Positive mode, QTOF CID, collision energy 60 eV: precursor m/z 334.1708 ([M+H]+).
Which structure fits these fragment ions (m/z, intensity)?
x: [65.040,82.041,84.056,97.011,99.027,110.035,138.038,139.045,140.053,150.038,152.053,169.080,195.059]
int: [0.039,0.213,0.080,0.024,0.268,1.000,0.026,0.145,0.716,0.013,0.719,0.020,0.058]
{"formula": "C16H23N5OS", "smiles": "CC(C)(C)n1nccc1NC(=O)NCCc1nc2c(s1)CCC2"}
